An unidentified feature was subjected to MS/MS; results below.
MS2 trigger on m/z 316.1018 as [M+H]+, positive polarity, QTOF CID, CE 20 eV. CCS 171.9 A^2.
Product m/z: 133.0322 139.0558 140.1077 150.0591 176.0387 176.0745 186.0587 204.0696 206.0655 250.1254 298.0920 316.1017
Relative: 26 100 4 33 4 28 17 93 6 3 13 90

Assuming [M+H]+, what neutral mass results? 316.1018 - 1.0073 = 315.0945 Da.
Of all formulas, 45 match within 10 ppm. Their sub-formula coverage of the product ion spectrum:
C14H18FNO4S +1.5 ppm, 100%
C8H22N5O2PS2 -2.3 ppm, 95%
C8H19FN5O3PS +4.8 ppm, 99%
C12H15F2N5OS -6.4 ppm, 95%
Rather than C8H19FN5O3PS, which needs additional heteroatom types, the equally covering C14H18FNO4S is selected (+1.5 ppm, RDBE 6).
Identify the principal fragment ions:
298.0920 C14H17FNO3S+, loss of water (H2O)
186.0587 C8H12NO2S+, loss of C6H7FO2
176.0745 C7H14NO2S+, loss of C7H5FO2
150.0591 C5H12NO2S+, loss of C9H7FO2
140.1077 C8H14NO+, loss of C6H5FO3S
139.0558 C8H8FO+, loss of C6H11NO3S
133.0322 C5H9O2S+, loss of C9H10FNO2
Substructures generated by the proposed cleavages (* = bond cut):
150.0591 *NCC1CCS(=O)(=O)C1
139.0558 *C(C)Oc1cccc(F)c1
133.0322 *CC1CCS(=O)(=O)C1
The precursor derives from N-[(1,1-dioxo-1lambda6-thiolan-3-yl)methyl]-2-(3-fluorophenoxy)propanamide (C14H18FNO4S), SMILES CC(Oc1cccc(F)c1)C(=O)NCC1CCS(=O)(=O)C1.
